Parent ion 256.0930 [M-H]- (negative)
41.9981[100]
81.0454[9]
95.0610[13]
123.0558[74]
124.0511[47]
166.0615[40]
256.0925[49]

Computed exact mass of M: 257.1012. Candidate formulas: C13H20ClNS (-0.9 ppm), C8H17F2N3O2S (-2.6 ppm), C10H18ClF2NO2 (+3.4 ppm), C10H15N3O5 (-3.5 ppm), C9H18F2NO3P (+4.0 ppm); 8 CHNOPSFCl formulas within 5 ppm. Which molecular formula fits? C10H15N3O5. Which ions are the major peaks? 166.0615 C7H8N3O2-; 124.0511 C5H6N3O-; 123.0558 C6H7N2O-; 95.0610 C5H7N2-; 41.9981 CNO-. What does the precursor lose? C5H8O4 (an anhydropentose) to 124.0511. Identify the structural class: Nucleosides, nucleotides, and analogues / Pyrimidine nucleosides. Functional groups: alcohol; pyrimidine. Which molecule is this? 5-Methylcytidine. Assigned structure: Cc1cn(C2OC(CO)C(O)C2O)c(=O)nc1N. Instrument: Orbitrap ID-X. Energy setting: merged NCE 20/30/60.
